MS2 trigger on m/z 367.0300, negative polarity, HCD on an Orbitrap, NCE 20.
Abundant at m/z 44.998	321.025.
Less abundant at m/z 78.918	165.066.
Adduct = [M+HCOO]-
Formula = C14H15BrN2O2
Fragments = 321.025 C14H14BrN2O2-, 78.918 Br-
Smiles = Cn1cccc1C(O)CNC(=O)c1ccccc1Br
